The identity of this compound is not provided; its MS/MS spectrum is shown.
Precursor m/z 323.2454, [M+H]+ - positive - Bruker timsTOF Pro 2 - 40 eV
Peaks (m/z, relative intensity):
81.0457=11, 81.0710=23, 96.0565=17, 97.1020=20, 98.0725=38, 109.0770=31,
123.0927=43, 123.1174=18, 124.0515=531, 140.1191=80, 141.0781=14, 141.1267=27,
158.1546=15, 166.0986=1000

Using [M+H]+, the arithmetic 323.2454 - 1.0073 gives 322.2381 Da for M.
Of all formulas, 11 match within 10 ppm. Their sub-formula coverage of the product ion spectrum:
C14H31FN4O3 +0.3 ppm, 91%
C15H35N2O3P -1.3 ppm, 98%
C10H30N10S +1.7 ppm, 94%
C17H30N4O2 +3.9 ppm, 100%
Rather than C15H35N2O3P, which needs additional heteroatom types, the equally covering C17H30N4O2 is selected (+3.9 ppm, RDBE 5).
Observed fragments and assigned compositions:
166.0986 C8H12N3O+, loss of C9H19NO
140.1191 C7H14N3+, loss of C10H17NO2
124.0515 C5H6N3O+, loss of C12H25NO
123.0927 C7H11N2+, loss of C10H20N2O2
109.0770 C6H9N2+, loss of C11H22N2O2
98.0725 C4H8N3+, loss of C13H23NO2
Pieces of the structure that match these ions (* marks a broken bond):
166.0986 *C(=O)Nc1cn(C)nc1C(C)C
140.1191 *Nc1cn(C)nc1C(C)C
124.0515 *C(=O)Nc1cn(C)nc1*
123.0927 *c1cn(C)nc1C(C)C
Record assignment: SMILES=CC(C)c1nn(C)cc1NC(=O)NCC(C)(C)C1CCOCC1; formula=C17H30N4O2
